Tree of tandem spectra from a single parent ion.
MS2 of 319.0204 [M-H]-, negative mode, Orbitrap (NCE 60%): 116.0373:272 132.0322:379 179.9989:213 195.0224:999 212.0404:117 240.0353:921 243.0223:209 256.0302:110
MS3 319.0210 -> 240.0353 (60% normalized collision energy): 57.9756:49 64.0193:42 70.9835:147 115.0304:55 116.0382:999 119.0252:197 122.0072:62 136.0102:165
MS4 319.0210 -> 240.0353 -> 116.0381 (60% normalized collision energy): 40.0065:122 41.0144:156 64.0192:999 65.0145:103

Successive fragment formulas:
C14H11N2O3S2- -(CH3O2S)-> C13H8N2OS-
Give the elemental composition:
C14H12N2O3S2
Structure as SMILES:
CS(=O)(=O)c1ccc(Nc2nc(-c3ccoc3)cs2)cc1
